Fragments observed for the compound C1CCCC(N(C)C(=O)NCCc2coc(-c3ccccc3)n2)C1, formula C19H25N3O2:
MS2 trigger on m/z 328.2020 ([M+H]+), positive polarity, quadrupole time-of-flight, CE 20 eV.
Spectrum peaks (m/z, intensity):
83.086 5
114.129 27
140.108 6
172.076 3
215.082 100
328.202 9
CCS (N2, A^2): 181.0
